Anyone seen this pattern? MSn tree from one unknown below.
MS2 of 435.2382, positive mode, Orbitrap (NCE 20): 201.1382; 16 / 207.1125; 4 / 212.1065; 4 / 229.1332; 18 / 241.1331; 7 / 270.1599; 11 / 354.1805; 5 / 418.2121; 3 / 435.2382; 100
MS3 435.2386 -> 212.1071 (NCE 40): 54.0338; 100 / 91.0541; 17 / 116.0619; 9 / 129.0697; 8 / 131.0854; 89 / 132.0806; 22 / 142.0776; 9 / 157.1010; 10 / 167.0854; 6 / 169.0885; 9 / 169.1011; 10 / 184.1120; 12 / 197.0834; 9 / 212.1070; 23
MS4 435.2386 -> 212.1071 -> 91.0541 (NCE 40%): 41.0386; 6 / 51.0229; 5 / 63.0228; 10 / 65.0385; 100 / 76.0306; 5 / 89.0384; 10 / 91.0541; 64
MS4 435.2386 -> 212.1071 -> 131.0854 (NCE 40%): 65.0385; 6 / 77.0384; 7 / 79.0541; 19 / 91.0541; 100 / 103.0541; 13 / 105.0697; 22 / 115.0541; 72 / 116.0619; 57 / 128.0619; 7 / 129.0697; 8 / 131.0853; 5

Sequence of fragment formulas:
C25H31N4O3+ -(C11H17N3O2)-> C14H14NO+ -(C7H7NO)-> C7H7+
What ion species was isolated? [M+H]+. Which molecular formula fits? C25H30N4O3. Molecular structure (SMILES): COc1cccc(CNC(=O)CN2CCC3(CC2)N=C(c2ccc(C)c(C)c2)C(=O)N3)c1.
